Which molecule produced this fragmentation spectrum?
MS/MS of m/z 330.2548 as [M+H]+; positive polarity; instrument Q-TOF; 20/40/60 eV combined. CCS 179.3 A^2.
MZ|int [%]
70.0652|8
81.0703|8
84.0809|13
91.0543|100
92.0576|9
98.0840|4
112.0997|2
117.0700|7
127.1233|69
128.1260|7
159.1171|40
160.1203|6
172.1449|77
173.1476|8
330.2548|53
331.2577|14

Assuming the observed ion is [M+H]+, M is 330.2548 - 1.0073 = 329.2475 Da.
Q: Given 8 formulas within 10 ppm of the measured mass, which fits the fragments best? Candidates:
C17H32FN3O2 -1.0 ppm, 49%
C20H31N3O +2.5 ppm, 88%
C13H28FN9 +7.1 ppm, 55%
C17H35N3OS -7.8 ppm, 49%
Selected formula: C20H31N3O (error +2.5 ppm, RDBE 7).
Going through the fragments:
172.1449 C8H18N3O+, loss of C12H14
159.1171 C12H15+, loss of C8H17N3O
127.1233 C7H15N2+, loss of C13H17NO
91.0543 C7H7+, loss of C13H25N3O
84.0809 C5H10N+, loss of C15H22N2O
81.0703 C6H9+, loss of C14H23N3O
70.0652 C4H8N+, loss of C16H24N2O
Explained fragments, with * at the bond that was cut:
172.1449 *NC(=O)C(C)N1CCN(C)CC1
159.1171 *C1(c2ccccc2)CCCCC1
127.1233 *C(C)N1CCN(C)CC1
84.0809 *CCN(C)CC*
Hence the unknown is c1cccc(C2(NC(=O)C(C)N3CCN(C)CC3)CCCCC2)c1, corresponding to C20H31N3O.
The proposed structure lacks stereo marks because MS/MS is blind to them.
